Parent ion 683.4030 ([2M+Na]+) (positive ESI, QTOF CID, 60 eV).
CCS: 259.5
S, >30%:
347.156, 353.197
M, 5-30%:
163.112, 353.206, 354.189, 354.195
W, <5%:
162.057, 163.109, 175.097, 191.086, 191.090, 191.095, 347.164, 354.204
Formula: C18H26N4O2
Precursor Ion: C36H52N8NaO4+
Fragments: 163.112 C11H15O+
Smiles: Cc1cc2c(o1)CC(C)(C)CC2NC(=O)N(C)Cc1cnn(C)c1
